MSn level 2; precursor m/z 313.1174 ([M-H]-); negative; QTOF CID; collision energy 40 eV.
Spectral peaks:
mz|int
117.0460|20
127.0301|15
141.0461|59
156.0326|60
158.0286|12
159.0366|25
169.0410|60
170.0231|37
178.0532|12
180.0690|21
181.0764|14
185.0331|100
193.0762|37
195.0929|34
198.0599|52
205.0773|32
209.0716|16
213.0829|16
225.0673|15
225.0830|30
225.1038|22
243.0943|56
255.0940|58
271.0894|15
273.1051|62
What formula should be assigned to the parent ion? C15H16F3N2O2-. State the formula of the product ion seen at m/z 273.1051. C15H14FN2O2-. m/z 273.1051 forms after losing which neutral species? F2H2. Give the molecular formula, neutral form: C15H17F3N2O2. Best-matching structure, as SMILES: N#Cc1ccc(C(F)(F)F)c(NCC2(CCO)CCOC2)c1.
